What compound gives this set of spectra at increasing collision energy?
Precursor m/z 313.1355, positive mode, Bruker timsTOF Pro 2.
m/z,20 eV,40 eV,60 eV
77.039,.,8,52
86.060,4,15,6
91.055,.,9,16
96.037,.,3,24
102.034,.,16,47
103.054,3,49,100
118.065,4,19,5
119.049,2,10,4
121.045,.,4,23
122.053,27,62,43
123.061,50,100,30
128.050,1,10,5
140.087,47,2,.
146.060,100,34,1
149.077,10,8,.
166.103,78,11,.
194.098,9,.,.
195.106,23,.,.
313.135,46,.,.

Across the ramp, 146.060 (C9H8NO+) is the base peak at the low end and 103.054 (C8H7+) at the high end.
adduct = [M+H]+
fragments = 195.106 C11H14FNO+, 166.103 C10H13FN+, 146.060 C9H8NO+, 140.087 C8H11FN+, 128.050 C9H6N+, 123.061 C8H8F+, 122.053 C8H7F+, 121.045 C8H6F+
formula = C18H17FN2O2
smiles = CC(Oc1ccc(C#N)cc1)C(=O)NCCc1cccc(F)c1
